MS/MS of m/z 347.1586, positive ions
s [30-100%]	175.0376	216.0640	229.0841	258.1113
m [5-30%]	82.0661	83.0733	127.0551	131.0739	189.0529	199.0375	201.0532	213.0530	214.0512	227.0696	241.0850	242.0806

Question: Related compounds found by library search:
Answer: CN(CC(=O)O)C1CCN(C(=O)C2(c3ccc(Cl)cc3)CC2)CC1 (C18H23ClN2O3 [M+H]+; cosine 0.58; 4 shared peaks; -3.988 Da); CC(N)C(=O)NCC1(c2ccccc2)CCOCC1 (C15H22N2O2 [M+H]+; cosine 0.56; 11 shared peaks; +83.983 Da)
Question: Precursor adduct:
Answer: [M+H]+
Question: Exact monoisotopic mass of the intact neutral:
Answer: 346.1504
Question: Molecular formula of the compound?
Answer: C16H21F3N2O3
Question: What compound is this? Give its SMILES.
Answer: CCNC(=O)N1CCC(O)(Cc2ccc(OC(F)(F)F)cc2)CC1
Question: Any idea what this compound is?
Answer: N-ethyl-4-hydroxy-4-{[4-(trifluoromethoxy)phenyl]methyl}piperidine-1-carboxamide
Question: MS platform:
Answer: Bruker timsTOF Pro 2
Question: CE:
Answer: 40 eV
Question: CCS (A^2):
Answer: 183.8
